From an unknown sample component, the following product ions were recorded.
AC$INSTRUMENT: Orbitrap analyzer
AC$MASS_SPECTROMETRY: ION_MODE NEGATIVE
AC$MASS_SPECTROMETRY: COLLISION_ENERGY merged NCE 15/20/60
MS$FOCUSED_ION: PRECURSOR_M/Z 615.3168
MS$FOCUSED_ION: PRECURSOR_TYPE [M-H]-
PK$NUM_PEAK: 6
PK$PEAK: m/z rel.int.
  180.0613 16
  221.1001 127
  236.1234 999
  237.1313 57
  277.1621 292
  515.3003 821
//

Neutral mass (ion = [M-H]-): 615.3168 + 1.0073 = 616.3241 Da.
Of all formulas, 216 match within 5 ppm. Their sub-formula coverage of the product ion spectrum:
C30H52F4O4S2 -0.4 ppm, 100%
C24H46F2N6O10 -0.4 ppm, 100%
C35H52O5S2 -2.5 ppm, 100%
Fragment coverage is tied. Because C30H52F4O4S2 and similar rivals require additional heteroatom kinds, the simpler C35H52O5S2 is chosen (-2.5 ppm; RDBE 10).
The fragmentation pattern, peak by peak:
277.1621 C17H25OS-, loss of C18H26O4S
237.1313 C14H21OS-, loss of C21H30O4S
236.1234 C14H20OS-, loss of C21H31O4S
221.1001 C13H17OS-, loss of C22H34O4S
Fragment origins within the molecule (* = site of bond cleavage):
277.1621 *C(C)(C)Sc1cc(C(C)(C)C)c(O)c(C(C)(C)C)c1
237.1313 *Sc1cc(C(C)(C)C)c(O)c(C(C)(C)C)c1
236.1234 *Sc1cc(C(C)(C)C)c(O)c(C(C)(C)C)c1
Best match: Succinobucol (C35H52O5S2), SMILES CC(C)(C)c1cc(SC(C)(C)Sc2cc(C(C)(C)C)c(OC(=O)CCC(=O)O)c(C(C)(C)C)c2)cc(C(C)(C)C)c1O
Compound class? Benzenoids / Phenol esters
